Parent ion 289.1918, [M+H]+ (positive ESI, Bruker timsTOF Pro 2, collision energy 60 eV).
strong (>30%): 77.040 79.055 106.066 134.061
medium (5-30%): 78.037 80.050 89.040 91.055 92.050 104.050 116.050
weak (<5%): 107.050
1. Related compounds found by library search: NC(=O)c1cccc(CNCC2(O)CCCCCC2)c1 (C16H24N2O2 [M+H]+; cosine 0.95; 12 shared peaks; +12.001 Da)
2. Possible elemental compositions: C10H24N8S (+0.2 ppm), C17H24N2O2 (+2.6 ppm), C15H29O3P (-3.2 ppm), C12H25ClN6 (+5.6 ppm), C10H21FN8O (+7.9 ppm); 11 CHNOPSFCl formulas within 10 ppm
3. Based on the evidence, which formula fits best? C17H24N2O2
4. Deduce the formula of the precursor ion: C17H25N2O2+
5. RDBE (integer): 7
6. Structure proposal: NC(=O)c1cccc(CN2CCOCC(C3CCC3)C2)c1
